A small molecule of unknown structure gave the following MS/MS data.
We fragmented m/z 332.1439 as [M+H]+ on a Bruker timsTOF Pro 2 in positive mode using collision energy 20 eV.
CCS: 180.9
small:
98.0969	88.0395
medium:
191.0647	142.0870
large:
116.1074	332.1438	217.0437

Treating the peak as [M+H]+ leaves a neutral of 332.1439 - 1.0073 = 331.1366 Da.
Elemental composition C17H21N3O2S (+3.6 ppm, RDBE 9), picked from 52 formulas within 10 ppm.
Peak-by-peak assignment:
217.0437 C11H9N2OS+, loss of C6H13NO
191.0647 C10H11N2S+, loss of C7H11NO2
142.0870 C7H12NO2+, loss of C10H10N2S
116.1074 C6H14NO+, loss of C11H8N2OS
98.0969 C6H12N+, loss of C11H10N2O2S
Candidate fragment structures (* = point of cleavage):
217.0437 *C(=O)Nc1ncc(Cc2ccccc2)s1
191.0647 *Nc1ncc(Cc2ccccc2)s1
142.0870 *C(=O)N1CCCC(CO)C1
116.1074 *N1CCCC(CO)C1
It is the C17H21N3O2S compound drawn as O=C(Nc1ncc(Cc2ccccc2)s1)N1CCCC(CO)C1.
